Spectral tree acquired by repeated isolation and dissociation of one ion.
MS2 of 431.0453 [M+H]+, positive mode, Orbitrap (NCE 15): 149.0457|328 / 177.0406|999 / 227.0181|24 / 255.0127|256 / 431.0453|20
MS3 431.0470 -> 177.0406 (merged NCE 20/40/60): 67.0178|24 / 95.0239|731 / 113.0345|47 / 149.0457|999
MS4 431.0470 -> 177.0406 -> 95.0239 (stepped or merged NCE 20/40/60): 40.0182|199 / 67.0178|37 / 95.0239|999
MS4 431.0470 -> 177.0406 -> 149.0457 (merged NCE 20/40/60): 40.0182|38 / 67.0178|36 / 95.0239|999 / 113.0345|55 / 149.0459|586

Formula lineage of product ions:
C17H16BrN6O3+ -(C10H11BrN2O)-> C7H5N4O2+ -(C3H2N2O)-> C4H3N2O+
C17H16BrN6O3+ -(C10H11BrN2O)-> C7H5N4O2+ -(CO)-> C6H5N4O+
FORMULA: C17H15BrN6O3
SMILES: O=C1NCCN(C(=O)Cn2ncn3nccc3c2=O)C1c1ccccc1Br
